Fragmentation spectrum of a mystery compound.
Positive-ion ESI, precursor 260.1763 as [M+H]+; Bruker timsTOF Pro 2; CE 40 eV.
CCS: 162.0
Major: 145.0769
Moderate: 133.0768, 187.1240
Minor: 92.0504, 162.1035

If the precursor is [M+H]+, then M = 260.1763 - 1.0073 = 259.1690 Da.
10 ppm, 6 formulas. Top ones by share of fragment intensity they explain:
C15H21N3O +2.2 ppm, 100%
C13H26NO2P -4.2 ppm, 97%
C14H26ClNO -4.9 ppm, 97%
C10H21F4N3 +7.2 ppm, 0%
C8H18FN9 +8.1 ppm, 92%
Parsimony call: C15H21N3O (+2.2 ppm, RDBE 7) beats C13H26NO2P, which covers the fragments equally but needs more heteroatom kinds.
Assigned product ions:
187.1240 C12H15N2+, loss of C3H7NO
145.0769 C9H9N2+, loss of C6H13NO
133.0768 C8H9N2+, loss of C7H13NO
Cleaved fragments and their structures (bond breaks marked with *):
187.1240 *CCc1nc2ccccc2n1C(C)C
133.0768 *Cc1nc2ccccc2n1*
Spectrum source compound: CCC(=O)NCCc1nc2ccccc2n1C(C)C, C15H21N3O.
